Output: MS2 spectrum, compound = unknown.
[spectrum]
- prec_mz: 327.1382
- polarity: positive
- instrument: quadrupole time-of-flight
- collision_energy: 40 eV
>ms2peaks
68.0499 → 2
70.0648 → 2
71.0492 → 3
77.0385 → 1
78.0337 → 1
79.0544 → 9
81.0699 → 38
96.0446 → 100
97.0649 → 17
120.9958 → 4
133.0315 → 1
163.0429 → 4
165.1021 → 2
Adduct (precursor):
[M+H]+
Monoisotopic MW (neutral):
326.1300
Formula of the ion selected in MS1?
C15H23N2O4S+
Main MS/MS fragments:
163.0429 C6H11O3S+; 120.9958 C3H5O3S+; 97.0649 C6H9O+; 96.0446 C5H6NO+; 81.0699 C6H9+; 79.0544 C6H7+; 71.0492 C4H7O+
Calculated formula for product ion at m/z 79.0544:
C6H7+
Going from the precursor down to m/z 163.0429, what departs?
C9H12N2O
Best-fit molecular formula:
C15H22N2O4S
Sum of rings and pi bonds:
6
List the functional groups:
sulfonamide, pyridine, pyrrolidine
Q: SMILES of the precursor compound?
O=S(=O)(CCC1CCCO1)N1CCC(Oc2cccnc2)C1
